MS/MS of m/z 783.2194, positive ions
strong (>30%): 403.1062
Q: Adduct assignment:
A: [2M+Na]+
Q: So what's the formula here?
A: C16H20N4O5S
Q: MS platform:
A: Bruker timsTOF Pro 2
Q: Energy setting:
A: stepped 20/40/60 eV
Q: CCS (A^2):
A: 269.3
